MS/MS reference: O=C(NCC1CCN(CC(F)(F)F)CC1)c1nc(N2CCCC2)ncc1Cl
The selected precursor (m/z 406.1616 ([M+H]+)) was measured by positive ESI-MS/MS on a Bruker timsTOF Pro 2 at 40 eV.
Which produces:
m/z=112.0378 relInt=4
m/z=126.0536 relInt=5
m/z=180.1000 relInt=100 assignment=C8H13F3N+
m/z=182.0485 relInt=22 assignment=C8H9ClN3+
m/z=184.0645 relInt=3
m/z=212.0595 relInt=2 assignment=C9H11ClN3O+
m/z=307.1330 relInt=2 assignment=C15H20ClN4O+
m/z=406.1632 relInt=3 assignment=C17H24ClF3N5O+
Collision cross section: 197.0
